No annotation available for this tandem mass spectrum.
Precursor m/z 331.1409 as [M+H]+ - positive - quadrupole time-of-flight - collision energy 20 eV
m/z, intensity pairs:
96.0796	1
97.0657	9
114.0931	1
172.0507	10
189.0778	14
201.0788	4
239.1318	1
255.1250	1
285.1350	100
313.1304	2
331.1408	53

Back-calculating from [M+H]+, 331.1409 - 1.0073 yields a neutral mass of 330.1336 Da.
Candidate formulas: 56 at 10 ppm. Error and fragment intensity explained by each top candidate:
C16H18N4O4 +2.5 ppm, 100%
C14H23N2O5P -2.5 ppm, 100%
C15H23ClN2O4 -3.1 ppm, 100%
C14H15FN8O -5.0 ppm, 100%
C16H18F4N2O -5.8 ppm, 99%
Parsimony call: C16H18N4O4 (+2.5 ppm, RDBE 10) beats C14H23N2O5P, which covers the fragments equally but needs more heteroatom kinds.
Explained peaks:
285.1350 C15H17N4O2+, loss of formic acid (or H2O + CO) (CH2O2)
201.0788 C10H9N4O+, loss of C6H10O3
189.0778 C9H9N4O+, loss of C7H10O3
172.0507 C9H6N3O+, loss of C7H13NO3
97.0657 C6H9O+, loss of C10H10N4O3
Substructure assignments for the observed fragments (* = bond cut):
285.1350 *C(NC(=O)c1ncn(-c2ccccc2)n1)C1CCCOC1
201.0788 *C(*)NC(=O)c1ncn(-c2ccccc2)n1
189.0778 *NC(=O)c1ncn(-c2ccccc2)n1
172.0507 *C(=O)c1ncn(-c2ccccc2)n1
Identification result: 2-(oxan-3-yl)-2-[(1-phenyl-1H-1,2,4-triazol-3-yl)formamido]acetic acid (C16H18N4O4) with SMILES O=C(NC(C(=O)O)C1CCCOC1)c1ncn(-c2ccccc2)n1.
Stereochemistry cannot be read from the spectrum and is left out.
